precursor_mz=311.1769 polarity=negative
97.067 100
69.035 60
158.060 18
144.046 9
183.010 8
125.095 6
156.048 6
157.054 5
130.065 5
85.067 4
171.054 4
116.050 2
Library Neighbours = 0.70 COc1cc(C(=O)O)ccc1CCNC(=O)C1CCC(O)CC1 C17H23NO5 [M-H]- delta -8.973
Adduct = [M-H]-
Candidate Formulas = C19H24N2O2 (+1.3 ppm), C16H25FN2O3 (-2.4 ppm), C12H29FN4S2 (+7.7 ppm); 26 CHNOPSFCl formulas within 10 ppm
Formula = C19H24N2O2
Smiles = C1(O)(C2(CNCc3c[nH]c(=O)c4ccccc34)CCC2)CCC1
Name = 4-{[({1'-hydroxy-[1,1'-bi(cyclobutane)]-1-yl}methyl)amino]methyl}-1,2-dihydroisoquinolin-1-one
Instrument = Bruker timsTOF Pro 2
Collision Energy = 60 eV
Ccs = 183.4
